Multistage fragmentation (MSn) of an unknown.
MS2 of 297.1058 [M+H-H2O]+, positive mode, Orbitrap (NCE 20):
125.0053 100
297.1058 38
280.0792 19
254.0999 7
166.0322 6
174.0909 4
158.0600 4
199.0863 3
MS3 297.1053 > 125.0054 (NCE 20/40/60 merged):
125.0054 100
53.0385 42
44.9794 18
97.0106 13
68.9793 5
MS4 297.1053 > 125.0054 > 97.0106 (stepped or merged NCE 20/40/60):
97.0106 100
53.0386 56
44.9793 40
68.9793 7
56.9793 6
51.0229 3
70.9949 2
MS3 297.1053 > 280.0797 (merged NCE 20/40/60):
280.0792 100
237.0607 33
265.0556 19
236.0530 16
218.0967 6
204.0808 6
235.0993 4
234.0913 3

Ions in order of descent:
C17H17N2OS+ -(C11H12N2)-> C6H5OS+ -(CO)-> C5H5S+
C17H17N2OS+ -(H3N)-> C17H14NOS+
formula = C17H18N2O2S
smiles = Cc1csc(C(=O)NCC(O)c2cn(C)c3ccccc23)c1
